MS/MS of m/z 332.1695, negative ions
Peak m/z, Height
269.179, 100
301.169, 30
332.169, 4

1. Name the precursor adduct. [M-H]-
2. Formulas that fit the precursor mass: C17H21F2N5 (+0.8 ppm), C19H27NO2S (+1.6 ppm), C16H26ClF2N3 (-4.7 ppm); 11 CHNOPSFCl formulas within 5 ppm
3. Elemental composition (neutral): C19H27NO2S
4. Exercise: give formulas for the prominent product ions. 269.179 C18H23NO-
5. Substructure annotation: amide; benzene ring
6. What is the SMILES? C[S+]([O-])Cc1cccc(NC(=O)C2CCC3CCCCC3C2)c1
7. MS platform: Orbitrap ID-X
8. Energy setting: NCE 30%
